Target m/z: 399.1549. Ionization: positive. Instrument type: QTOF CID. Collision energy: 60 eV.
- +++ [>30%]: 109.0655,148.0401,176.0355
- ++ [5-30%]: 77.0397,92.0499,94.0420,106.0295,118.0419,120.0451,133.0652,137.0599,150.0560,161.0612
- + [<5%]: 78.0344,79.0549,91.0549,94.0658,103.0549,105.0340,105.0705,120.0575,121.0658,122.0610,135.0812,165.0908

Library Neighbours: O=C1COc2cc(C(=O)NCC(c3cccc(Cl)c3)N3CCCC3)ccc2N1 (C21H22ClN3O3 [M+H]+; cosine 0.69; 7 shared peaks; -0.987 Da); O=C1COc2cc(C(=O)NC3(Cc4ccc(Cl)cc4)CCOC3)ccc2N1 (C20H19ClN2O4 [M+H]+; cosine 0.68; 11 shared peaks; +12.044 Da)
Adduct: [M+H]+
Candidate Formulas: C21H22N2O6 (-0.4 ppm), C11H20F2N8O6 (+0.6 ppm), C13H25Cl2FN8O (-9.1 ppm); 142 CHNOPSFCl formulas within 10 ppm
Formula: C21H22N2O6
Precursor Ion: C21H23N2O6+
Fragments: 176.0355 C9H6NO3+; 150.0560 C8H8NO2+; 148.0401 C8H6NO2+; 109.0655 C7H9O+; 106.0295 C6H4NO+; 94.0420 C6H6O+; 92.0499 C6H6N+; 77.0397 C6H5+
Smiles: c1c(C(=O)NC(CC(=O)OCC)c2cccc(OC)c2)ccc2c1OCC(=O)N2
Name: ethyl 3-(3-methoxyphenyl)-3-[(3-oxo-3,4-dihydro-2H-1,4-benzoxazin-7-yl)formamido]propanoate
